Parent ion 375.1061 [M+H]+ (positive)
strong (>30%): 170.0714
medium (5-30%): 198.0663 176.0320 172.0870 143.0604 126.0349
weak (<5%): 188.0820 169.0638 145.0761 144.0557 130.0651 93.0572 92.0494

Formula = C18H13F3N4O2
Groups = amide, aniline nitrogen, benzene ring, pyrimidine, aryl fluoride
Smiles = c1cc(NC(=O)c2cccc(Nc3ncccn3)c2)c(F)cc1OC(F)F
Instrument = Orbitrap ID-X
Collision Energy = 60% (normalized)
